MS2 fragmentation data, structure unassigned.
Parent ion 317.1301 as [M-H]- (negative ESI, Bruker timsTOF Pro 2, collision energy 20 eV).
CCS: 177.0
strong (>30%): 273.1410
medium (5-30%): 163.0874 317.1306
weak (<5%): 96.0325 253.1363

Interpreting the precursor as [M-H]- gives M = 317.1301 + 1.0073, i.e. 318.1374 Da.
Mass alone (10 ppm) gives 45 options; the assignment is C17H19FN2O3, error -1.9 ppm, RDBE 9.
Top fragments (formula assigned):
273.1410 C16H18FN2O-, loss of carbon dioxide (CO2)
163.0874 C9H11N2O-, loss of C8H7FO2
The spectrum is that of 2-({2-[(2-fluorophenyl)methyl]piperidin-1-yl}methyl)-1,3-oxazole-4-carboxylic acid, C17H19FN2O3, SMILES N1(Cc2nc(C(=O)O)co2)CCCCC1Cc1ccccc1F.
